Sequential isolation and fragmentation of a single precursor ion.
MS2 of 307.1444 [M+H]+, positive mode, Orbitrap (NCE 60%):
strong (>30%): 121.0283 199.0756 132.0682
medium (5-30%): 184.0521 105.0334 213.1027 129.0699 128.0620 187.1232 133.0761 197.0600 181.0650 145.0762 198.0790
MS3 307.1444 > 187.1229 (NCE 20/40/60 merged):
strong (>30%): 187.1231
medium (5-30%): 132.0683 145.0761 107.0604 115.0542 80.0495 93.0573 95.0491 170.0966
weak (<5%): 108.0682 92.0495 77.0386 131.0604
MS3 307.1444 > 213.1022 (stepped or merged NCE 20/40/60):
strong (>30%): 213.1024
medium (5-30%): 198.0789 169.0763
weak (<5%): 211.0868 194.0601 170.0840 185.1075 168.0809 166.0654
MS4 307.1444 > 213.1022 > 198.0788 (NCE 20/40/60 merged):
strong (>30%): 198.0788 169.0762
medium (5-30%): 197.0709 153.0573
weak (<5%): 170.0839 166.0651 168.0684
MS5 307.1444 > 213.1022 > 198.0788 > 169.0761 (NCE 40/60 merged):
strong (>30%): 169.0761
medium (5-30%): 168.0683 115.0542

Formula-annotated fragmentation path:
C19H19N2O2+ -(C7H4O2)-> C12H15N2+
C19H19N2O2+ -(C6H6O)-> C13H13N2O+ -(CH3)-> C12H10N2O+ -(CHO)-> C11H9N2+
Which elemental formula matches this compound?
C19H18N2O2
Deduced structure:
Nc1ccccc1NC1=C2C(=O)c3ccccc3OC2CCC1
